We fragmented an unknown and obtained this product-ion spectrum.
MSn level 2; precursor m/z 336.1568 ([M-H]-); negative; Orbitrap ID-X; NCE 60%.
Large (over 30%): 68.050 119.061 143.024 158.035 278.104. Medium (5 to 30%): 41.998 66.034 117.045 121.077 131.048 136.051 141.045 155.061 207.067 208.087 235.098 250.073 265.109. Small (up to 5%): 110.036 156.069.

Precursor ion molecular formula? C17H18N7O-
Formula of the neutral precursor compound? C17H19N7O
What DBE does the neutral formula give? 12
Structure, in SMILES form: n1nnc(-c2cccc(NC(=O)c3cnc4n3CCCC4)c2)n1CC
